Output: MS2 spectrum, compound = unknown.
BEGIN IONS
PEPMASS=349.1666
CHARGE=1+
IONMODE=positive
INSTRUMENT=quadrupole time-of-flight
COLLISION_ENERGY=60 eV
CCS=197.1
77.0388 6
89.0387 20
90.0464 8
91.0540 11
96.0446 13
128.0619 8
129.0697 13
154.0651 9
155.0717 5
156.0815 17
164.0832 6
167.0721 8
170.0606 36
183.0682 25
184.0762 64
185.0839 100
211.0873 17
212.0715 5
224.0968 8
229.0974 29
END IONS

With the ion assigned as [M+H]+, the free molecule has mass 349.1666 - 1.0073 = 348.1593.
Taking C20H20N4O2 from the 63 candidates at 10 ppm (+2.0 ppm error, RDBE 13).
Given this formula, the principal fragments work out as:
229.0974 C13H13N2O2+, loss of C7H8N2
184.0762 C12H10NO+, loss of C8H11N3O
170.0606 C11H8NO+, loss of C9H13N3O
156.0815 C11H10N+, loss of C9H11N3O2
89.0387 C7H5+, loss of C13H16N4O2
Result: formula C20H20N4O2, SMILES Cc1ccc(C(=O)Nc2[nH]nc(C3CC3)c2C)cc1Oc1ccncc1
